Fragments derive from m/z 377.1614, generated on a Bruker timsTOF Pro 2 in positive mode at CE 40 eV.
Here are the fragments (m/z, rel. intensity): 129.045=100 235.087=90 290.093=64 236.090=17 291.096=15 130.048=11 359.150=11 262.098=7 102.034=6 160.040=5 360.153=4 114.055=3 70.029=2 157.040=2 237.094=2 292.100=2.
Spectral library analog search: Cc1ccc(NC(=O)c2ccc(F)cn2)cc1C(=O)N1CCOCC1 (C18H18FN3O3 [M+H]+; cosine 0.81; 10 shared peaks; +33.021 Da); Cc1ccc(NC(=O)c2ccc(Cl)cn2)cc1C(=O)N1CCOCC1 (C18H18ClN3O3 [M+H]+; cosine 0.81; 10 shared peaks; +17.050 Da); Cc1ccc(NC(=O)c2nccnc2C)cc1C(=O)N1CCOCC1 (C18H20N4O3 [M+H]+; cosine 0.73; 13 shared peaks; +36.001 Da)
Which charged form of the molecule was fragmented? [M+H]+
Empirical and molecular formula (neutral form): C21H20N4O3
Formula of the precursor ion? C21H21N4O3+
Moieties: amide, benzene ring, morpholine
Candidate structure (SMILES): Cc1ccc(NC(=O)c2cnc3ccccc3n2)cc1C(=O)N1CCOCC1
